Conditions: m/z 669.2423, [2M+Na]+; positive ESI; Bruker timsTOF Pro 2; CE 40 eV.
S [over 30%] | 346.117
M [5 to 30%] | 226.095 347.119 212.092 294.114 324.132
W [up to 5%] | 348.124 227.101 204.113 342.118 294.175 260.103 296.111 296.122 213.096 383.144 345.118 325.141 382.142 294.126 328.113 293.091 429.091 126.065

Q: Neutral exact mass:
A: 323.1270
Q: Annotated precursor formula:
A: C36H34N6NaO6+
Q: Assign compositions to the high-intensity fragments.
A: 346.117 C18H17N3NaO3+, 226.095 C11H13N3NaO+, 204.113 C11H14N3O+
Q: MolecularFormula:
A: C18H17N3O3
Q: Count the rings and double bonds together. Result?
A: 12
Q: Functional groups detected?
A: amide, phenol, benzene ring, indole
Q: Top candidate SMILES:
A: CNC(=O)Cn1ccc2ccc(NC(=O)c3ccccc3O)cc21
